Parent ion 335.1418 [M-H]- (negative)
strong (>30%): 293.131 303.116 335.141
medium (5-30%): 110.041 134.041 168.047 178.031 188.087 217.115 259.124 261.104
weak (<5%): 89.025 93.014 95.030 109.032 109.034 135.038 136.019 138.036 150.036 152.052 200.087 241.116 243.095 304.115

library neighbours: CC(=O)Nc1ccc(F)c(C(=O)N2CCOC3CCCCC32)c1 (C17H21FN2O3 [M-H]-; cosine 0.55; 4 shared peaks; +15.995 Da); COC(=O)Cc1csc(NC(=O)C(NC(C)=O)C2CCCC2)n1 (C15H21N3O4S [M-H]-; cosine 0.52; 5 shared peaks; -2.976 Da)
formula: C17H21FN2O4
fragments: 303.116 C16H16FN2O3-; 293.131 C15H18FN2O3-; 261.104 C14H14FN2O2-; 188.087 C12H11FN-; 178.031 C9H5FNO2-; 168.047 C8H7FNO2-; 134.041 C8H5FN-; 110.041 C6H5FN-
neutral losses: CH4O (methanol) to 303.116; C2H2O (ketene) to 293.131
rdbe: 8
smiles: C1CCN(C(C)=O)C(CC(=O)Nc2cc(F)ccc2C(=O)OC)C1
instrument: Bruker timsTOF Pro 2
collision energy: 20/40/60 eV combined
ccs: 178.5
